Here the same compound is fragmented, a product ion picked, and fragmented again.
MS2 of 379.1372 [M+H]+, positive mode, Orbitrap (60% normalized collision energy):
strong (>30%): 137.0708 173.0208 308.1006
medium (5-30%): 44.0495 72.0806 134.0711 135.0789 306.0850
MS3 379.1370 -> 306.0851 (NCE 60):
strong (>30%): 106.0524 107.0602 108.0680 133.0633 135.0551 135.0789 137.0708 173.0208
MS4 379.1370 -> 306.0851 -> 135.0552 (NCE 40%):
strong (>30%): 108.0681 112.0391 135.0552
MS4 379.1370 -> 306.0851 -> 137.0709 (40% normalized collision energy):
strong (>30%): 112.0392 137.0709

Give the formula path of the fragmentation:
C18H18F3N4O2+ -(C3H7NO)-> C15H11F3N3O+ -(C8H4F3N)-> C7H7N2O+
Formula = C18H17F3N4O2
Smiles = N1(CC)CCN(c2ccc(NC(=O)c3ccc(C(F)(F)F)cc3)cn2)C1=O
